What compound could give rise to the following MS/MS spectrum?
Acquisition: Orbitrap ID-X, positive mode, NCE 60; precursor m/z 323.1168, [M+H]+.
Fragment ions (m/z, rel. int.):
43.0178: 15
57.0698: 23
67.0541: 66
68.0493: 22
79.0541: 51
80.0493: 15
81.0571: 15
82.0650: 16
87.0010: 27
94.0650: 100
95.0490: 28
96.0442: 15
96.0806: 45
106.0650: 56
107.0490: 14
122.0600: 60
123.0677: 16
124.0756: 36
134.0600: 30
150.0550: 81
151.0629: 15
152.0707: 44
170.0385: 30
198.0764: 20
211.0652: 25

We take [M+H]+, so the intact neutral weighs 323.1168 - 1.0073 = 322.1095 Da.
Within 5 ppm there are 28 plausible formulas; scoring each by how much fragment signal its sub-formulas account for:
C9H19ClN8OS +1.3 ppm, 98%
C14H18N4O3S -1.4 ppm, 98%
C11H19FN4O4S -4.9 ppm, 100%
Product-ion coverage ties C14H18N4O3S with C11H19FN4O4S; formula assigned as C14H18N4O3S (-1.4 ppm, RDBE 8).
Fragment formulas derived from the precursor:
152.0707 C8H10NO2+, loss of C6H9N3OS
150.0550 C8H8NO2+, loss of C6H11N3OS
134.0600 C8H8NO+, loss of C6H11N3O2S
124.0756 C7H10NO+, loss of C7H9N3O2S
122.0600 C7H8NO+, loss of C7H11N3O2S
106.0650 C7H8N+, loss of C7H11N3O3S
96.0806 C6H10N+, loss of C8H9N3O3S
94.0650 C6H8N+, loss of C8H11N3O3S
67.0541 C5H7+, loss of C9H12N4O3S
ID: CCCc1nnc(NC(=O)c2coc(C3CCOCC3)n2)s1  FORMULA: C14H18N4O3S
